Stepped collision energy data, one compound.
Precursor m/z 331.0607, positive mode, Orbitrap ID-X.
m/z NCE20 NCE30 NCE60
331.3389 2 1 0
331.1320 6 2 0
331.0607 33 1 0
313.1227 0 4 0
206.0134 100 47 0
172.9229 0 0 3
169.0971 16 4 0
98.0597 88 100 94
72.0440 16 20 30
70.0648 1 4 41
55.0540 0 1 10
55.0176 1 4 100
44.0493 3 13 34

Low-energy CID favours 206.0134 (C8H10Cl2NO+), whereas high-energy CID favours 55.0176 (C3H3O+).
Determine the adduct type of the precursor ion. [M+H]+. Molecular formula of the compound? C14H16Cl2N2O3. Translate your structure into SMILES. O=C1CCCC(C(=O)NCCOc2cccc(Cl)c2Cl)N1.
